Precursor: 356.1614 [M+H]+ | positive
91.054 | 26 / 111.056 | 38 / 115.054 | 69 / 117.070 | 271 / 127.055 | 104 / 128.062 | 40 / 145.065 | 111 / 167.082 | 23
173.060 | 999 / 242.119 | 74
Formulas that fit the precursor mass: C16H22FN3O5 (-0.6 ppm), C17H26NO5P (-2.1 ppm), C19H21N3O4 (+2.6 ppm), C17H20F3N3O2 (+9.5 ppm); 57 CHNOPSFCl formulas within 10 ppm
What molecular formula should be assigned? C19H21N3O4
Major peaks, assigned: 173.060 C11H9O2+, 145.065 C10H9O+, 117.070 C9H9+
Double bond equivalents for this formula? 11
Does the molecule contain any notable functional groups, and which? amide, benzene ring, furan, pyrazole
Q: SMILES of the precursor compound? CCc1c(C(=O)NC2COCC2Oc2cnn(C)c2)oc2ccccc12
Name: 3-ethyl-N-[(3S,4S)-4-[(1-methyl-1H-pyrazol-4-yl)oxy]oxolan-3-yl]-1-benzofuran-2-carboxamide
Which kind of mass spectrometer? Bruker timsTOF Pro 2
Which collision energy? 40 eV
Collision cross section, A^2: 184.2
